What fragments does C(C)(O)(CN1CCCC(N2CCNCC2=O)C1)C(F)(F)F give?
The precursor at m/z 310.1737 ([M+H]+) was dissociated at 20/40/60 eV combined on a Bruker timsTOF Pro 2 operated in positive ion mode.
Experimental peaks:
m/e	Rel. Int.
96.0817	2
97.0892	4
156.0640	4
182.0795	9
210.1112	71
310.1758	100
